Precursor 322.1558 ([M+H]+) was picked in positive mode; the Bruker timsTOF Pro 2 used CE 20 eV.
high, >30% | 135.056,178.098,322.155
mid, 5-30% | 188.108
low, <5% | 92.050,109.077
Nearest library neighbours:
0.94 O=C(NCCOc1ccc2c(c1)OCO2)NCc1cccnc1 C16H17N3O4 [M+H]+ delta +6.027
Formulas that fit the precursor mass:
C12H19N9S (+0.3 ppm), C19H19N3O2 (+2.5 ppm), C11H23N5O4S (+4.5 ppm), C13H21F2N3O4 (-4.6 ppm), C16H23N3O2S (-8.0 ppm); 33 CHNOPSFCl formulas within 10 ppm
Formula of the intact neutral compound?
C19H19N3O2
Precursor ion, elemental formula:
C19H20N3O2+
Deduced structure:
O=C(NCCOc1ccc2ccccc2c1)NCc1cccnc1
